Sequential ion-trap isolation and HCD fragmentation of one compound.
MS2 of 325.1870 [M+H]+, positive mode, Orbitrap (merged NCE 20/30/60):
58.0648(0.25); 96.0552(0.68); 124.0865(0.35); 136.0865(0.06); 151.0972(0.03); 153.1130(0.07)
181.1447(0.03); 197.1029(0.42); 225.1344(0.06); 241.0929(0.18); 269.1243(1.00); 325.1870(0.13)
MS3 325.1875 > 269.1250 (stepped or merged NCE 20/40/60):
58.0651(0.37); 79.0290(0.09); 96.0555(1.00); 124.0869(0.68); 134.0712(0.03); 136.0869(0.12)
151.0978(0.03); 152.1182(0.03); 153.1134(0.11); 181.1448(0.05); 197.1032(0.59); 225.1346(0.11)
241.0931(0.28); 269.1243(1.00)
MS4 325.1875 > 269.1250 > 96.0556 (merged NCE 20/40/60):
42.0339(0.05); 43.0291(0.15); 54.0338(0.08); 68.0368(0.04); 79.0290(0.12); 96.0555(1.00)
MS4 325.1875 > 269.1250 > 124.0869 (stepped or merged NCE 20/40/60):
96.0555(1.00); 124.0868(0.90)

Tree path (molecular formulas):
C15H25N4O4+ -(C4H8)-> C11H17N4O4+ -(C7H11NO4)-> C4H6N3+
C15H25N4O4+ -(C4H8)-> C11H17N4O4+ -(C5H7NO4)-> C6H10N3+
Formula: C15H24N4O4. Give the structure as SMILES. CCOC(=O)n1nc(N)c2c1C(C)(C)N(C(=O)OC(C)(C)C)C2.
